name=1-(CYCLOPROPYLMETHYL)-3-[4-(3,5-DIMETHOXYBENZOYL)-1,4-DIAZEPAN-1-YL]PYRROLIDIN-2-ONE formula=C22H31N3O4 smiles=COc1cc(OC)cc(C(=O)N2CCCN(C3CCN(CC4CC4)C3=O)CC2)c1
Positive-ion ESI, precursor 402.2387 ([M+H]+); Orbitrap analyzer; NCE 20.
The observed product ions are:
165.055:0.038 <C9H9O3+>
195.149:0.042 <C11H19N2O+>
220.181:0.034 <C13H22N3+>
222.112:0.112 <C12H16NO3+>
236.175:0.028 <C13H22N3O+>
263.137:0.029
291.170:0.114 <C16H23N2O3+>
402.238:1.000 <C22H32N3O4+>
